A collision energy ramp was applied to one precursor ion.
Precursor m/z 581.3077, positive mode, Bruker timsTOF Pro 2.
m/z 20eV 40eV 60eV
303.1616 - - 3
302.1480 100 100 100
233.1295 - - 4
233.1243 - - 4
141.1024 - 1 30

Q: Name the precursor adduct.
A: [2M+Na]+
Q: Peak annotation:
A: 302.1480 C14H21N3NaO3+, 141.1024 C7H13N2O+
Q: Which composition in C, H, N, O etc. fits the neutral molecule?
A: C14H21N3O3
Q: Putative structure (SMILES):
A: CCCC(=O)NC1(CNC(=O)c2ccon2)CCCC1
